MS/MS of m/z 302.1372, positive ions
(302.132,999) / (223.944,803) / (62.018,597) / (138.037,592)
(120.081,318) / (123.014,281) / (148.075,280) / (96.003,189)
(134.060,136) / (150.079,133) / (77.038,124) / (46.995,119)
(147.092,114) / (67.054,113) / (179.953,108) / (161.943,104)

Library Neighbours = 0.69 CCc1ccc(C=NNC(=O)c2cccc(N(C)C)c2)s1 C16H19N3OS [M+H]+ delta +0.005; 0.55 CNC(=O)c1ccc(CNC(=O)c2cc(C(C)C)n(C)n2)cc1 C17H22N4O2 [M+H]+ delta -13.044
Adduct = [M+H]+
Candidate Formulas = C10H24FN3O2S2 (+1.7 ppm), C15H18F3NO2 (+3.2 ppm), C17H19NO4 (-4.9 ppm); 16 CHNOPSFCl formulas within 5 ppm
Formula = C15H18F3NO2
Precursor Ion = C15H19F3NO2+
Fragments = 134.060 C8H8NO+; 77.038 C6H5+; 67.054 C5H7+
Groups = amide; benzene ring; trifluoromethyl
Smiles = CC1(CNC(=O)c2cccc(C(F)(F)F)c2)CCOCC1
Instrument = Orbitrap ID-X, MSn scans merged into one pseudo-MS2
Collision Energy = NCE 20/30/40/60 merged
